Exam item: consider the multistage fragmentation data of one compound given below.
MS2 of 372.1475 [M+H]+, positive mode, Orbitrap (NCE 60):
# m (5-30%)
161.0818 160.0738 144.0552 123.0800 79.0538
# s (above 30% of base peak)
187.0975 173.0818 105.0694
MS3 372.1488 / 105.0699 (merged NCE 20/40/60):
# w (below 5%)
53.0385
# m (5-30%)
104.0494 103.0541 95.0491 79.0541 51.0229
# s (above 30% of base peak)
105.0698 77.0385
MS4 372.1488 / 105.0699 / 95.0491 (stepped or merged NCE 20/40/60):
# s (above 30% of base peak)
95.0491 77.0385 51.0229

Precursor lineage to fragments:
C18H22N5O2S+, minus C10H13N5O2S gives C8H9+
Formula: C18H21N5O2S
Smiles: Cc1ccc(C)c(S(=O)(=O)NCCNc2ccc(-n3cccc3)nn2)c1
Name: N-(2-((6-(1H-pyrrol-1-yl)pyridazin-3-yl)amino)ethyl)-2,5-dimethylbenzenesulfonamide
